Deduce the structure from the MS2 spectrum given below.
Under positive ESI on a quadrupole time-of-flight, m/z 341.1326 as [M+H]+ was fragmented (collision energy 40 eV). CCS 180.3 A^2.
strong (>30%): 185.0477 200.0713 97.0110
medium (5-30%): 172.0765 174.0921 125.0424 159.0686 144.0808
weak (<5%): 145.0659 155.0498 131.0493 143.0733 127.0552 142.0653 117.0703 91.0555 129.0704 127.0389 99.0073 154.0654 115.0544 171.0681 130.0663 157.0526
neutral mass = 340.1245
precursor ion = C19H21N2O2S+
fragments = 200.0713 C12H10NO2+; 185.0477 C11H7NO2+; 174.0921 C11H12NO+; 172.0765 C11H10NO+; 97.0110 C5H5S+
formula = C19H20N2O2S
rdbe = 11
groups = amide; methoxy; benzene ring; thiophene
smiles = COc1ccccc1-c1c[nH]cc1C(=O)NC(C)Cc1ccsc1
